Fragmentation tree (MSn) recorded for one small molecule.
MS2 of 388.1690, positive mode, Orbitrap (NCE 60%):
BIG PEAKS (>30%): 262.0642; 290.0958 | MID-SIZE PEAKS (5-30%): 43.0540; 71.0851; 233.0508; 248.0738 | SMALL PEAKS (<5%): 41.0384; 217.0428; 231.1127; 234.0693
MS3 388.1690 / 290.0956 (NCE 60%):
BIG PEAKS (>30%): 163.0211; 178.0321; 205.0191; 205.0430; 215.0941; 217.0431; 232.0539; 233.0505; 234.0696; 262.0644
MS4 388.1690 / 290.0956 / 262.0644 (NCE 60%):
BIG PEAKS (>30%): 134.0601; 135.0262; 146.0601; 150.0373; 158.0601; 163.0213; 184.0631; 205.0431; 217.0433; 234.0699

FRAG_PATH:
C20H26N3O3S+, minus C6H10O gives C14H16N3O2S+, minus C2H4 gives C12H12N3O2S+
- Adduct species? [M+H]+
- What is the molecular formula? C20H25N3O3S
- SMILES: CCC(CC)C(=O)Nc1nc(-c2ccc3c(c2)N(CC)C(=O)CO3)c(C)s1
